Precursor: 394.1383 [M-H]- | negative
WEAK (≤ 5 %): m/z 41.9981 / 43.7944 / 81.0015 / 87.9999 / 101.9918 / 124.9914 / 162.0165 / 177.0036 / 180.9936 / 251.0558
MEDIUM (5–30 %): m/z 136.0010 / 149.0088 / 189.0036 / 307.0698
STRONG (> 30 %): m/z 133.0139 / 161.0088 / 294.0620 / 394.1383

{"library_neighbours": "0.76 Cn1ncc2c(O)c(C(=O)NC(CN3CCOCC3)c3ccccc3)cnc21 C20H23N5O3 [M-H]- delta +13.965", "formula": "C19H20F3N3O3", "precursor_ion": "C19H19F3N3O3-", "smiles": "N1(CC(NC(=O)c2cc(C(F)(F)F)c[nH]c2=O)c2ccccc2)CCOCC1", "instrument": "Orbitrap ID-X", "collision_energy": "merged NCE 20/45/60"}
